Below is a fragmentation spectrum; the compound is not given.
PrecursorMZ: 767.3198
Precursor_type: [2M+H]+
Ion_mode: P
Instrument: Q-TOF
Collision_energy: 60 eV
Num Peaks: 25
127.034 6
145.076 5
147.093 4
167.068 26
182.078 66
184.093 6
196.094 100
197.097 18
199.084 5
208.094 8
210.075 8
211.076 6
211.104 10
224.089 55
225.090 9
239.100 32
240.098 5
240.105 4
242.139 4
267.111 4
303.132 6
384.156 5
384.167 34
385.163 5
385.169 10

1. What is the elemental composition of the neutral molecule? C20H19F2N5O
2. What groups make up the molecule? amide; benzene ring; pyrrolidine; aryl fluoride
3. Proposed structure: Cc1ccc(-c2nnn(CC(=O)N3CCC(c4c(F)cccc4F)C3)n2)cc1
